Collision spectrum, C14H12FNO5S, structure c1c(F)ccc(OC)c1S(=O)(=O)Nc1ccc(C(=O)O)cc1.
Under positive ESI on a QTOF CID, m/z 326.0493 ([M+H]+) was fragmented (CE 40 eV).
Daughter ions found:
77.038	3 C6H5+,
77.040	2,
80.049	4,
80.051	2,
92.050	31 C6H6N+,
95.031	12 C6H4F+,
97.044	8 C6H6F+,
106.028	3 C6H4NO+,
108.044	21 C6H6NO+,
120.044	100 C7H6NO+,
124.039	5,
136.040	35 C7H6NO2+,
137.048	44,
141.034	4,
152.035	11
Ion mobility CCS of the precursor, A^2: 170.8
